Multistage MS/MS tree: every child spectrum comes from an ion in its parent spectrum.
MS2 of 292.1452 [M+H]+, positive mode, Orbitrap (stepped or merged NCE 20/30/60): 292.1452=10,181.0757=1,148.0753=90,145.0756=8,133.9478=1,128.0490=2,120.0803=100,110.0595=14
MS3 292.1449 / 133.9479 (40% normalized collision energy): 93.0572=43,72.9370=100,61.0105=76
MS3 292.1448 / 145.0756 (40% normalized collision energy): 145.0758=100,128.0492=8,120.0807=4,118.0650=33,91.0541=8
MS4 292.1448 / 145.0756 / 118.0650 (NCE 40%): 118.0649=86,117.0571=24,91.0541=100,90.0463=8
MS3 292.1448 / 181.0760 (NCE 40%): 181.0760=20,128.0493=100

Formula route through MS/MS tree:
C18H18N3O+, minus C9H9NO gives C9H9N2+, minus CHN gives C8H8N+
C18H18N3O+, minus C6H9NO gives C12H9N2+
1. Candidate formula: C18H17N3O
2. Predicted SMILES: O=C(CCCc1ccccn1)Nc1cnc2ccccc2c1
